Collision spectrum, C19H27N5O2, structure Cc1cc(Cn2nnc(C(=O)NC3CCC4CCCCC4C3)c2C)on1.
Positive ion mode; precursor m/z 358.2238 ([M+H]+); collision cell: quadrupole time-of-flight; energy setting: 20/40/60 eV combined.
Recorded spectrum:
'79.0545','3' | '81.0702','16' | '95.0859','13' | '96.0448','34' | '137.0714','14' | '137.1331','4' |
'149.0718','3' | '177.0668','4' | '205.0731','35' | '222.0993','100' | '223.0981','9' | '358.2253','18'
CCS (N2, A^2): 197.7
